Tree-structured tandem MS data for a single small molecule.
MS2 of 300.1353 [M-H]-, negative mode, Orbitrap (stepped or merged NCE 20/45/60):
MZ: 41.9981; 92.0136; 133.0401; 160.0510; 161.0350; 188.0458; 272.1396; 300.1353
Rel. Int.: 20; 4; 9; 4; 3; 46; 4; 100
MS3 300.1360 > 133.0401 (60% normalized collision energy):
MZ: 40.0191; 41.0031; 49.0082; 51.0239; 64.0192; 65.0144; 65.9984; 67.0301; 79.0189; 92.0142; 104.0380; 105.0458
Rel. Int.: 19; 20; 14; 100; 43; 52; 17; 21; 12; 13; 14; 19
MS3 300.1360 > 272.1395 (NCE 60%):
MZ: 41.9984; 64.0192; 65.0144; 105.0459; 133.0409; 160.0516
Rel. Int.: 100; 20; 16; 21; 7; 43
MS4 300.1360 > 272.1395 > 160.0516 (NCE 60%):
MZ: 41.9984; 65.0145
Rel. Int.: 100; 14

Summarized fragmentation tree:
C16H18N3O3- -(C9H13NO2)-> C7H5N2O-
C16H18N3O3- -(CO)-> C15H18N3O2- -(C7H12O)-> C8H6N3O-
{"formula": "C16H19N3O3", "smiles": "O=C(c1cc(-c2ccoc2)n[nH]1)N1CC(C2CCOCC2)C1"}
